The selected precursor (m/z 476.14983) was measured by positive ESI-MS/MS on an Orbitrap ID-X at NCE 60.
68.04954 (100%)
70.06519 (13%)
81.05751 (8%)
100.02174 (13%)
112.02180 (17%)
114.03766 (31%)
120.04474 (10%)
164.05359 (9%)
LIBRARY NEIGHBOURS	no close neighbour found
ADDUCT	[M+H]+
CANDIDATE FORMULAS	C21H31FNO4PS2 (+2.0 ppm), C22H25N3O7S (+2.6 ppm), C22H26ClN5O3S (-4.1 ppm), C20H20ClF2N9O (-4.6 ppm); 149 CHNOPSFCl formulas within 5 ppm
FORMULA	C22H25N3O7S
CLASS	Beta lactams
SMILES	CC(O)C1C(=O)N2C(C(=O)O)=C(SC3CNC(C(=O)Nc4cccc(C(=O)O)c4)C3)C(C)C12
NAME	Ertapenem
